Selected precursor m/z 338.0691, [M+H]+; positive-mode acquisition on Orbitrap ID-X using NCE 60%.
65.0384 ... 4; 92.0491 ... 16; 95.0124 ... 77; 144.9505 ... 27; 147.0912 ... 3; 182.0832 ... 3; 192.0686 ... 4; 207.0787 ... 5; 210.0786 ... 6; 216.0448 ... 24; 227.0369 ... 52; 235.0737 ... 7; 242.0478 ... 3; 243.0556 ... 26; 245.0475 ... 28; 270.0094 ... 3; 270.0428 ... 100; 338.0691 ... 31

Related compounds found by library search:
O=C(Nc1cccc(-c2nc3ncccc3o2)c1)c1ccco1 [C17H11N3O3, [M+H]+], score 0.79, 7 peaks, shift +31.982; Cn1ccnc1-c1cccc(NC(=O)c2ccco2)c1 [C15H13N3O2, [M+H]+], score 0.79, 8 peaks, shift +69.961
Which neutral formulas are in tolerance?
C18H12ClN3O2 (+0.1 ppm), C15H16Cl2F3N (+1.9 ppm), C16H16FNO2S2 (+3.5 ppm); 45 CHNOPSFCl formulas within 5 ppm
Deduce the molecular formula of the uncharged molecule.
C18H12ClN3O2
Note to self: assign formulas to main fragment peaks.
270.0428 C14H9ClN3O+; 227.0369 C13H8ClN2+; 207.0787 C13H9N3+; 95.0124 C5H3O2+; 92.0491 C6H6N+
Canonical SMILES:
O=C(Nc1ccc(Cl)c(-c2nc3ccccc3[nH]2)c1)c1ccco1
